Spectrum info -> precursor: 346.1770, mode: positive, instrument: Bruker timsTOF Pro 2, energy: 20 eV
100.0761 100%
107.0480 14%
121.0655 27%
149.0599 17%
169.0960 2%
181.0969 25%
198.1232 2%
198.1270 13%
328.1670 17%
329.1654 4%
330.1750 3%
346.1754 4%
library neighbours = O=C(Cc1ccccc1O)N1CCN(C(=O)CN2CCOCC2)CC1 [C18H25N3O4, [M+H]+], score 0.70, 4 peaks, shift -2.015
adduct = [M+H]+
formula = C18H23N3O4
groups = amide, phenol, benzene ring
smiles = CCc1noc(C2(NC(=O)CCc3ccccc3O)CCOCC2)n1
